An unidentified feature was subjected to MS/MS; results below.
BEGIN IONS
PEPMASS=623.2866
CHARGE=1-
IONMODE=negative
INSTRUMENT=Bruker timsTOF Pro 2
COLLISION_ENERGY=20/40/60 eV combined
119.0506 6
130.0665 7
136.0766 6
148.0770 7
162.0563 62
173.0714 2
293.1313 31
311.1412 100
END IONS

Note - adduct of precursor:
[2M-H]-
Enter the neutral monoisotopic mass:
312.1474
What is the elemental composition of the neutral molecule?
C18H20N2O3
What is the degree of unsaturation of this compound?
10
Give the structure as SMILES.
O=C(NCCc1cccc(O)c1)NC1c2ccccc2CC1O
